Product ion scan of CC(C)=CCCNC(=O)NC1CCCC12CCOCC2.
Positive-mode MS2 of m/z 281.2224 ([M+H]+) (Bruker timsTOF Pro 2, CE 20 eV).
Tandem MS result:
83.0863 | 51
95.0862 | 37
100.1126 | 100
121.1018 | 19
139.1124 | 57
156.1387 | 87
182.1181 | 11
281.2228 | 39
CCS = 169.2
